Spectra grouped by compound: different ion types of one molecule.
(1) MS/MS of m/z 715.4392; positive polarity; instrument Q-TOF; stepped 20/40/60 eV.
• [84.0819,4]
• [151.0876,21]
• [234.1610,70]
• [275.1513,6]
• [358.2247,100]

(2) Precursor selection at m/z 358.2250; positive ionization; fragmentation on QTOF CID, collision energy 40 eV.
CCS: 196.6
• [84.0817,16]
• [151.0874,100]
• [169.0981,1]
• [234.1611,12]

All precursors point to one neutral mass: 357.2160 from 715.4392 as [2M+H]+; 357.2177 from 358.2250 as [M+H]+.
Formula	C19H27N5O2
Fragments	from the [2M+H]+ precursor, 358.2247 C19H28N5O2+; 234.1610 C13H20N3O+; 151.0876 C8H11N2O+; 84.0819 C5H10N+
Smiles	CC(C)(C)c1cc(C(=O)N2CCCCC2c2nnc(C3CCC3)o2)[nH]n1
